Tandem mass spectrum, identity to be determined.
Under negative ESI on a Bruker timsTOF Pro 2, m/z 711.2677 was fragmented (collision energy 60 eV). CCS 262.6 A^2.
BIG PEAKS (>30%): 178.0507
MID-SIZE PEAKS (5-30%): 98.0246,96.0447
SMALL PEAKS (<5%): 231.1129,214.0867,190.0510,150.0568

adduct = [2M-H]-
formula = C19H20N2O5
smiles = CCc1ccccc1N1CC(C(=O)NCc2ccc(C(=O)O)o2)CC1=O
